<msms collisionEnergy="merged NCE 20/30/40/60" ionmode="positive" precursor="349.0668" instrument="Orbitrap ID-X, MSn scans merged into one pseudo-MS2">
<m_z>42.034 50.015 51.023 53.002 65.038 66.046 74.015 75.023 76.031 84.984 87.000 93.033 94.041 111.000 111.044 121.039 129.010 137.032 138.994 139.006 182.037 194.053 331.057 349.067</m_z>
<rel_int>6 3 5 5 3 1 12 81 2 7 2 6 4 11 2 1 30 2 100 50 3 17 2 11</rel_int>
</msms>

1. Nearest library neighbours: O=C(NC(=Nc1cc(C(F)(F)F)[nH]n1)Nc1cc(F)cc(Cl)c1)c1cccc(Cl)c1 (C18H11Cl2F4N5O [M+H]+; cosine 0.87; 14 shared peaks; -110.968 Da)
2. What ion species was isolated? [M+H]+
3. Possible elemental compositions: C13H12ClF3N4O2 (-1.6 ppm), C12H13FN2O9 (-2.8 ppm), C9H13F4N4O4P (-4.4 ppm), C16H14ClFN4S (-4.7 ppm); 66 CHNOPSFCl formulas within 5 ppm
4. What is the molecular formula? C13H12ClF3N4O2
5. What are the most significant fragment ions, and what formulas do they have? 194.053 C6H7F3N3O+; 182.037 C9H9ClNO+; 138.994 C7H4ClO+; 111.000 C6H4Cl+; 75.023 C6H3+; 53.002 C3HO+; 42.034 C2H4N+
6. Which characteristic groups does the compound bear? amide; benzene ring; trifluoromethyl; aryl chloride
7. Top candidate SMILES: Cn1c(C(F)(F)F)nn(CCNC(=O)c2ccccc2Cl)c1=O
